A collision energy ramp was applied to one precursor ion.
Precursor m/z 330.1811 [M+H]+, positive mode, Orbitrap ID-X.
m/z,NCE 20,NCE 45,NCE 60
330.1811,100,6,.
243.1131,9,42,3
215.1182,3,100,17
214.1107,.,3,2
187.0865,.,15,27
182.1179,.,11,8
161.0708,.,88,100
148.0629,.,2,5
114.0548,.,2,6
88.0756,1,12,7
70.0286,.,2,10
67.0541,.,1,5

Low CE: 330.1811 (C18H24N3O3+) most intense. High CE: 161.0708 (C9H9N2O+) most intense.
Product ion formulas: 243.1131 C14H15N2O2+; 215.1182 C13H15N2O+; 187.0865 C11H11N2O+; 182.1179 C10H16NO2+; 161.0708 C9H9N2O+; 88.0756 C4H10NO+
Identify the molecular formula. C18H23N3O3
Canonical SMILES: Cc1ccc2oc(N3CCC(C(=O)N4CCOCC4)CC3)nc2c1
